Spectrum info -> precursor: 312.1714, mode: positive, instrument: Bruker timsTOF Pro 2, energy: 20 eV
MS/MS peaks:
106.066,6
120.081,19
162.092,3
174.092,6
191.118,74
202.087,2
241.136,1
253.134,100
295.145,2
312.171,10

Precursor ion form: [M+H]+. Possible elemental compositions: C11H21N9S (+0.2 ppm), C18H21N3O2 (+2.4 ppm), C8H22FN9OS (-3.5 ppm), C13H21F4N3O (+6.6 ppm); 24 CHNOPSFCl formulas within 10 ppm. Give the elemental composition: C18H21N3O2. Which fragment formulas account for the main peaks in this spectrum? 253.134 C16H17N2O+; 191.118 C11H15N2O+; 174.092 C11H12NO+; 120.081 C8H10N+; 106.066 C7H8N+. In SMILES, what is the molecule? Cc1cccc(N(CCC(N)=O)CC(=O)Nc2ccccc2)c1.
